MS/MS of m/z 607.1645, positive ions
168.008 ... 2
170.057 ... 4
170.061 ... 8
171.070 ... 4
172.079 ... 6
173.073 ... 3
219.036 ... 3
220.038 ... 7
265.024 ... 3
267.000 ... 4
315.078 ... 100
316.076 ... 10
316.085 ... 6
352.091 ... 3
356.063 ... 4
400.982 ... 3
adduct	[2M+Na]+
neutral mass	292.0882
formula	C14H16N2O3S
fragments	173.073 C7H13N2OS+
smiles	Cc1cc(CS(=O)C(C)C(=O)Nc2ccccc2)no1
instrument	Bruker timsTOF Pro 2
collision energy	stepped 20/40/60 eV
ccs	228.2
